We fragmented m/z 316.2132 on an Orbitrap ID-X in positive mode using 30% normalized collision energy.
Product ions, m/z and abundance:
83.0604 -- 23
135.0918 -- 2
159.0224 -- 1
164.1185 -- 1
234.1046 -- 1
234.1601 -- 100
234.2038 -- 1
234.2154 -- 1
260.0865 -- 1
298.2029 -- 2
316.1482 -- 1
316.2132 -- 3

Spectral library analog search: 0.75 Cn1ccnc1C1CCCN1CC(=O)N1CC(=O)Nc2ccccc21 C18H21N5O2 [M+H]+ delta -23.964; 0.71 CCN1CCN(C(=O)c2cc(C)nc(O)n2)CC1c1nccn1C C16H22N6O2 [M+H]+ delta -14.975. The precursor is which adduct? [M+H]+. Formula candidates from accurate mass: C17H25N5O (0.0 ppm), C17H33NS2 (+1.5 ppm), C14H26FN5O2 (-3.6 ppm); 6 CHNOPSFCl formulas within 5 ppm. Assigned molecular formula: C17H25N5O. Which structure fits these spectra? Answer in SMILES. CC(C)Cc1cc(N2CCC(O)(c3nccn3C)CC2)ncn1.
